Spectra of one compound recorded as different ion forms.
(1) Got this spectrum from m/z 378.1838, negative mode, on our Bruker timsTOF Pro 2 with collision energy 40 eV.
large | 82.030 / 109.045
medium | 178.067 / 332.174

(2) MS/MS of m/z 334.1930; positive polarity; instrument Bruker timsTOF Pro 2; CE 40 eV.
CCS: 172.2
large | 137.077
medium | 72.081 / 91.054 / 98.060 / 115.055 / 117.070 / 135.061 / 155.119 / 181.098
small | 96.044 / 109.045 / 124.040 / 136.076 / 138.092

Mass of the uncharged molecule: 333.1856 from 378.1838 as [M+HCOO]-, 333.1857 from 334.1930 as [M+H]+.
Formula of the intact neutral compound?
C18H24FN3O2
Write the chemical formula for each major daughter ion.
from the [M+H]+ precursor, 181.098 C9H13N2O2+; 137.077 C9H10F+; 117.070 C9H9+; 115.055 C9H7+; 72.081 C4H10N+
Propose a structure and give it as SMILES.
c1cc(C)c(F)cc1C(C)NC(=O)NCC1CC(=O)N(C2CC2)C1
